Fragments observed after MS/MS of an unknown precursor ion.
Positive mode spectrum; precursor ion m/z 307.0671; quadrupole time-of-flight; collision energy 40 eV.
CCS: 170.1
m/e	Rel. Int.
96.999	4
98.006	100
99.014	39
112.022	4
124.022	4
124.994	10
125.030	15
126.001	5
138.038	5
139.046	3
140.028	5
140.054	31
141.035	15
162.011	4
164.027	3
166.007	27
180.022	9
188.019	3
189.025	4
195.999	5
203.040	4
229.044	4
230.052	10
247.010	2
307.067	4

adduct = [M+H]+
formula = C15H15ClN2OS
groups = amide; benzene ring; thiazole; aryl chloride
smiles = Cc1cccc(Cl)c1NC(=O)c1cnc(CC2CC2)s1
name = N-(2-chloro-6-methylphenyl)-2-(cyclopropylmethyl)-1,3-thiazole-5-carboxamide
